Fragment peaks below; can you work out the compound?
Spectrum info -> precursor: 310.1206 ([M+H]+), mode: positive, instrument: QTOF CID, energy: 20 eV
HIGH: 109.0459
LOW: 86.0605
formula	C14H16FN3O4
smiles	COCc1nn(CC(=O)N(C)Cc2ccc(F)cc2)c(=O)o1
